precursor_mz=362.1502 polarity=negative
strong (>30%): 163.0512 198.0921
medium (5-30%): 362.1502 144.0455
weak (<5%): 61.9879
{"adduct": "[M-H]-", "neutral_mass": "363.1583", "formula": "C21H21N3O3", "np_class": "Alkaloids / Anthranilic acid alkaloids / Benzodiazepine alkaloids", "groups": "lactam; ketone; aniline nitrogen; benzene ring; piperazine", "smiles": "C1C2C(=O)N3CCC=C3C(=O)N2C=CC(C)(C)C12Nc1ccccc1C2=O", "name": "Austamide", "reported_from": "Aspergillus ustus", "instrument": "Orbitrap ID-X", "collision_energy": "15% (normalized)"}
